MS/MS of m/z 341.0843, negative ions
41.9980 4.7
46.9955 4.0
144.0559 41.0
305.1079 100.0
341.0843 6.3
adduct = [M+Cl]-
formula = C14H18N4O2S
fragments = 305.1079 C14H17N4O2S-, 46.9955 CH3S-, 41.9980 CNO-
smiles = CSCCC(CO)NC(=O)c1cc(-c2ccccn2)n[nH]1
instrument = Orbitrap ID-X
collision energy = NCE 15/20/60 merged
